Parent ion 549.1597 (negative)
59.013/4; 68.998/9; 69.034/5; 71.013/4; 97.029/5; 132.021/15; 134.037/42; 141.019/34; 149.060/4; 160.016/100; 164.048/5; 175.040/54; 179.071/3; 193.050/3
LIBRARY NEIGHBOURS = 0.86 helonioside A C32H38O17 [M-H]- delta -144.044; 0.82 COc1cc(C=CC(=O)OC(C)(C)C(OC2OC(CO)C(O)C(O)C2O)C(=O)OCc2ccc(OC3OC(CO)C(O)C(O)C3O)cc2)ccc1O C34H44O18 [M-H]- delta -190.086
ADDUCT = [M-H]-
FORMULA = C26H30O13
PRECURSOR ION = C26H29O13-
CLASS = Phenylpropanoids and polyketides > Cinnamic acids and derivatives > Hydroxycinnamic acids and derivatives
SMILES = c1(C=CC(=O)OC2C(O)C(CO)OC(OC3OC=C4C(=O)OCCC4(O)C3C=C)C2O)ccc(O)c(OC)c1
INSTRUMENT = Orbitrap ID-X
COLLISION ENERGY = 60% (normalized)
